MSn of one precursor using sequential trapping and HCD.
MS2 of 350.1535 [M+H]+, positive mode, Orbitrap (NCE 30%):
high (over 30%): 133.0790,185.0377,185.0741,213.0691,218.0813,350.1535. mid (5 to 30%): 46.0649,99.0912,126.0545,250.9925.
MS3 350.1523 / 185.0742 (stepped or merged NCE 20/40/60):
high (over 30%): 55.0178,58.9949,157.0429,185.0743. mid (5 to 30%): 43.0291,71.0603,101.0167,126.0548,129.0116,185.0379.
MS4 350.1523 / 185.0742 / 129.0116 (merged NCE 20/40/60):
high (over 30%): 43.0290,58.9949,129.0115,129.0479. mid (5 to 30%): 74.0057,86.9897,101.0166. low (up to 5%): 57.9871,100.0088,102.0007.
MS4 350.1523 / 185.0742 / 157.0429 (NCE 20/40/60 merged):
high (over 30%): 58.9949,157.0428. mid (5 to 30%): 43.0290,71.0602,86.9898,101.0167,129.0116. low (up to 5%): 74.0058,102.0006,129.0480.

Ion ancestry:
C17H24N3O3S+, minus C9H11NO2 gives C8H13N2OS+, minus C4H8 gives C4H5N2OS+
C17H24N3O3S+, minus C9H11NO2 gives C8H13N2OS+, minus C2H4 gives C6H9N2OS+
Molecular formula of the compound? C17H23N3O3S
Structure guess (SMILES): CCN=C1SC(C(=O)Nc2cccc(OCC)c2)CC(=O)N1CC
